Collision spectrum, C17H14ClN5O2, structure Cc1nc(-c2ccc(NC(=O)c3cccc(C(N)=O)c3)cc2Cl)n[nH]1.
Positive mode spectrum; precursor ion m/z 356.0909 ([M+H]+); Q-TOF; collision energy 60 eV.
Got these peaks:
- Strong: 181.041, 92.050, 103.018, 148.040, 120.045, 285.054, 242.025, 192.071, 104.026, 76.032, 230.038, 179.061, 206.072, 75.024, 248.105
- Medium: 207.079, 208.057, 251.093, 210.044, 221.071
